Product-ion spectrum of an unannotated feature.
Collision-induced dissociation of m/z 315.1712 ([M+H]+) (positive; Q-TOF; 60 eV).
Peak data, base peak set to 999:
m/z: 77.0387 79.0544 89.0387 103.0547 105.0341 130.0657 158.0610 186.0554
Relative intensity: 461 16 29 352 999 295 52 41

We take [M+H]+, so the intact neutral weighs 315.1712 - 1.0073 = 314.1639 Da.
We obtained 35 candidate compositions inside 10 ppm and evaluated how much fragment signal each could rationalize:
C11H22N8OS +0.6 ppm, 98%
C18H22N2O3 +2.8 ppm, 100%
C12H23N6O2P +6.1 ppm, 96%
Scoring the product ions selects C18H22N2O3 (mass error +2.8 ppm, RDBE 9).
Fragment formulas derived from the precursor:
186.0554 C11H8NO2+, loss of C7H15NO
158.0610 C10H8NO+, loss of C8H15NO2
130.0657 C9H8N+, loss of C9H15NO3
77.0387 C6H5+, loss of C12H18N2O3; phenyl
Formula C18H22N2O3 - structure Cc1nc(C(=O)N(C)CC2CCCCO2)c(-c2ccccc2)o1.
